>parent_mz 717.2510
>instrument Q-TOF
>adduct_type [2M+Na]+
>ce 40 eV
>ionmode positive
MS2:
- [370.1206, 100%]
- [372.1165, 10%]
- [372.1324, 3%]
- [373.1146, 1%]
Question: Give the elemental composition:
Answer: C17H21N3O3S
